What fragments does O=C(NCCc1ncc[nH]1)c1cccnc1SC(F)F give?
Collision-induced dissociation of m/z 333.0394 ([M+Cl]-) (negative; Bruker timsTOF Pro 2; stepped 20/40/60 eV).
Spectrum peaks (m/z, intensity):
m/z,Rel. Int.,ion
247.0662,100,C11H11N4OS-
297.0626,20,C12H11F2N4OS-
110.0071,6,C5H4NS-
110.0721,5,C5H8N3-
153.0129,4,C6H5N2OS-
CCS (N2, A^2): 232.0
